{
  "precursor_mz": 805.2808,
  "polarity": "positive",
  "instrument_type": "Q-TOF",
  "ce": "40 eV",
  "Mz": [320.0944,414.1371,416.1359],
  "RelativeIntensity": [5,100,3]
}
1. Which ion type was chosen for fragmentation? [2M+Na]+
2. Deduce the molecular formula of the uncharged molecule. C20H25NO5S
3. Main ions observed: 320.0944 C16H18NO4S+
4. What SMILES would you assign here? CCCOc1ccc(C(=O)N(Cc2ccc(C)o2)C2CCS(=O)(=O)C2)cc1
